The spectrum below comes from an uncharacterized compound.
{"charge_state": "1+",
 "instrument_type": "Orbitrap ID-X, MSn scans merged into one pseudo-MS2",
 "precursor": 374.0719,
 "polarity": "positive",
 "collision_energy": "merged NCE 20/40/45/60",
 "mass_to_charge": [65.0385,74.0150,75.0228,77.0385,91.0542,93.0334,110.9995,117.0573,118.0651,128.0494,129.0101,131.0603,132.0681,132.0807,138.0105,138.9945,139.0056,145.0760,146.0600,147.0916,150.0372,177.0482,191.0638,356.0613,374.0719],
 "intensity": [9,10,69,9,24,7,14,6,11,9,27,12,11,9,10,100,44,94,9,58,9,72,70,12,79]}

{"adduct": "[M+H]+", "precursor_ion": "C18H17ClN3O2S+", "formula": "C18H16ClN3O2S", "rdbe": "12", "groups": "amide, lactam, thioether, benzene ring, aryl chloride", "smiles": "Cc1ccc(C)c(N2C(=O)CSC2=NNC(=O)c2ccccc2Cl)c1"}
